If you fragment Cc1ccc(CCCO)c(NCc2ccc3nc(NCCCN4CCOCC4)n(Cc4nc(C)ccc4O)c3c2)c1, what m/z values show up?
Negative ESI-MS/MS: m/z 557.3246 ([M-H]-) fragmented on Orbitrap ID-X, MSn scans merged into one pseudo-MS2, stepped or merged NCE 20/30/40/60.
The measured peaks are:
m_z <- c(144.0566, 144.0817, 146.0973, 164.1079, 271.1556, 272.1635, 436.2702, 557.3227)
h <- c(0.06, 0.12, 0.40, 0.24, 0.10, 0.06, 1.00, 0.35)
